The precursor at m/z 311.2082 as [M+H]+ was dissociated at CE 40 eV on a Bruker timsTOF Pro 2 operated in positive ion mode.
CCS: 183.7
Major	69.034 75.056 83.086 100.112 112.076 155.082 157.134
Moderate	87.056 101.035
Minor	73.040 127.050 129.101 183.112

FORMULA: C15H26N4O3
RDBE: 5
GROUPS: amide, urea
SMILES: O=C(CNC(=O)NCCNC(=O)C1CC1)NC1CCCCC1
